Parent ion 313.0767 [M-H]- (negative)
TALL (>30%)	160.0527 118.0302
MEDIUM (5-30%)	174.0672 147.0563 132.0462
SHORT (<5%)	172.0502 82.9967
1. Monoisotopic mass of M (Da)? 314.0837
2. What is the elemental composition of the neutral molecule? C15H14N4O2S
3. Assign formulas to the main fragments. 160.0527 C8H6N3O-; 132.0462 C8H6NO-; 118.0302 C7H4NO-
4. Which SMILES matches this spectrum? O=C(COc1cccc(-c2nnc[nH]2)c1)NCc1cccs1
5. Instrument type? Bruker timsTOF Pro 2
6. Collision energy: 40 eV
7. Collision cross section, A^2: 180.6
